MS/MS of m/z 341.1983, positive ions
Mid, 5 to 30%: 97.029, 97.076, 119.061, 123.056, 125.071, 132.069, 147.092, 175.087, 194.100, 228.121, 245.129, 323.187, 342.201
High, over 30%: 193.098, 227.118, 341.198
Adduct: [M+H]+
Neutral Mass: 340.1899
Candidate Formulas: C14H27F3N4S (+0.5 ppm), C9H25FN10OS (-2.1 ppm), C19H24N4O2 (+3.2 ppm), C9H28N10S2 (-8.7 ppm); 35 CHNOPSFCl formulas within 10 ppm
Formula: C19H24N4O2
Fragments: 245.129 C14H17N2O2+, 227.118 C14H15N2O+, 193.098 C10H13N2O2+, 147.092 C9H11N2+, 97.076 C5H9N2+
Name: 1-[(2R,3R)-2-(1-ethyl-1H-imidazol-2-yl)oxolane-3-carbonyl]-4-methyl-1,2,3,4-tetrahydroquinoxaline
Smiles: CCn1ccnc1C1OCCC1C(=O)N1CCN(C)c2ccccc21
Instrument: Bruker timsTOF Pro 2
Collision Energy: stepped 20/40/60 eV
Ccs: 179.8
